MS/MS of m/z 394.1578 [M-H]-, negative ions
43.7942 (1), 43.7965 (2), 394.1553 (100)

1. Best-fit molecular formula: C22H22FN3O3
2. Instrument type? Orbitrap ID-X
3. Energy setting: NCE 20
